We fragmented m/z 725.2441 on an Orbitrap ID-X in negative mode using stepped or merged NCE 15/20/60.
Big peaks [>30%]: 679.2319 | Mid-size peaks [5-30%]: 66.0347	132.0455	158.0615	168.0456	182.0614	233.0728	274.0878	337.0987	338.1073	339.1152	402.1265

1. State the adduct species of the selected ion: [M+HCOO]-
2. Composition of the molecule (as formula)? C44H32N4O4
3. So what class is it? Chlorins
4. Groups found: phenol, benzene ring
5. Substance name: Temoporfin
6. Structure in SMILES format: Oc1cccc(-c2c3nc(c(-c4cccc(O)c4)c4ccc([nH]4)c(-c4cccc(O)c4)c4nc(c(-c5cccc(O)c5)c5ccc2[nH]5)CC4)C=C3)c1
